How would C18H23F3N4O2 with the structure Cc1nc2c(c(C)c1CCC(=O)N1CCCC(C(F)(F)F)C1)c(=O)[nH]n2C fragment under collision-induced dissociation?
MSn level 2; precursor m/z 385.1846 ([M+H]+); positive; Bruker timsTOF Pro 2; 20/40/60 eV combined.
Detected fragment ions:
133.087, 3%
161.085, 3%
175.075, 4%
176.083, 3%
190.099, 86%
232.109, 7%
385.186, 100%
CCS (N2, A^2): 183.5
